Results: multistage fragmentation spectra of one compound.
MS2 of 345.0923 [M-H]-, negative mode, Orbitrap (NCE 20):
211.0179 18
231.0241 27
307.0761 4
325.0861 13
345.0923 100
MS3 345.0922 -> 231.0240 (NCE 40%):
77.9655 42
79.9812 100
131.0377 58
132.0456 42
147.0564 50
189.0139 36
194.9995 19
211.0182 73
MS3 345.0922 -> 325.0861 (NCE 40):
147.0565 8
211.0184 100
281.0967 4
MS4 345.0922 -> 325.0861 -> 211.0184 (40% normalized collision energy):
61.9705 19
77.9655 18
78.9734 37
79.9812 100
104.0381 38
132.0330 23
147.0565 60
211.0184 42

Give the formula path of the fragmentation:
C14H18FN2O5S- -(C6H10O2)-> C8H8FN2O3S-
C14H18FN2O5S- -(FH)-> C14H17N2O5S- -(C6H10O2)-> C8H7N2O3S-
{"formula": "C14H19FN2O5S", "name": "4-(3-acetamido-4-fluorobenzenesulfonamido)-4-methylpentanoic acid", "smiles": "CC(=O)Nc1cc(S(=O)(=O)NC(C)(C)CCC(=O)O)ccc1F"}
